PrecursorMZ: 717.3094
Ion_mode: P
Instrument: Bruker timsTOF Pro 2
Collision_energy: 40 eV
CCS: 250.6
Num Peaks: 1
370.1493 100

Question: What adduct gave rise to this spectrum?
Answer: [2M+Na]+
Question: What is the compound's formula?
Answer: C16H21N5O4
